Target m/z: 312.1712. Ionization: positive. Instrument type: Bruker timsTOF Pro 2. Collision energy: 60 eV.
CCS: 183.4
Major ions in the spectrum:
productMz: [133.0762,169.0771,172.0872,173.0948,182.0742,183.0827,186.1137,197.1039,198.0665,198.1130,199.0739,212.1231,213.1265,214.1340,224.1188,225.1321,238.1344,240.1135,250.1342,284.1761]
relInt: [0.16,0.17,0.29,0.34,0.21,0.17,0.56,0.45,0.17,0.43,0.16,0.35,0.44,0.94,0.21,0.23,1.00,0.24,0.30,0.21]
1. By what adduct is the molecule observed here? [M+H]+
2. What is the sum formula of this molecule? C18H21N3O2
3. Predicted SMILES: O=C(Nc1cccc(-c2cn3c(n2)CCCC3)c1)C1CCCO1
4. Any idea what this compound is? N-(3-{5H,6H,7H,8H-imidazo[1,2-a]pyridin-2-yl}phenyl)oxolane-2-carboxamide
